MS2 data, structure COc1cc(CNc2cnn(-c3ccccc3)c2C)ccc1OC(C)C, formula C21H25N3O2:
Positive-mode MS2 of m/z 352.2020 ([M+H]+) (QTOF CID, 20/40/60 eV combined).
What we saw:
m/z 94.0420 <11> 122.0372 <17> 137.0607 <100> 179.1072 <5> 352.2027 <38>.
CCS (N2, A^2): 194.6
